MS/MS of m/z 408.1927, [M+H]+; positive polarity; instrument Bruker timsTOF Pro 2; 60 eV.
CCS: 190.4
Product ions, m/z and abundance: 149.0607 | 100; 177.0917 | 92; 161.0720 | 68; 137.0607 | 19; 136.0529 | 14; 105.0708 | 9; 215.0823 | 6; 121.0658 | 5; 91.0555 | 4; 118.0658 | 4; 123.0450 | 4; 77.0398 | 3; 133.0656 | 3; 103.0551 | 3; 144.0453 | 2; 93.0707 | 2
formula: C23H25N3O4
smiles: O1CCOc2ccc(C(C)(C)NC(=O)CCn3cnc4c(C)cccc4c3=O)cc21
name: N-[2-(2,3-dihydro-1,4-benzodioxin-6-yl)propan-2-yl]-3-(8-methyl-4-oxo-3,4-dihydroquinazolin-3-yl)propanamide
